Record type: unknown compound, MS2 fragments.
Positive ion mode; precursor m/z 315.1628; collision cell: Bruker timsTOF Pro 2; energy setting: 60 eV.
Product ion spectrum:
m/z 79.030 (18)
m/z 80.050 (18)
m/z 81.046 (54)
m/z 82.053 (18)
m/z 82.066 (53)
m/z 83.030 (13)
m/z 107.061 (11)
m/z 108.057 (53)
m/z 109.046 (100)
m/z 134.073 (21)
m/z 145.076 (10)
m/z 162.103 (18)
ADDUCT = [M+H]+
NEUTRAL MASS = 314.1543
DIAGNOSTIC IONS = 109.046 = fluorobenzyl
FORMULA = C17H19FN4O
RDBE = 10
GROUPS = amide, aniline nitrogen, benzene ring, piperidine, aryl fluoride
SMILES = c1cc(F)cc(CNC(=O)C2CCN(c3cnccn3)CC2)c1
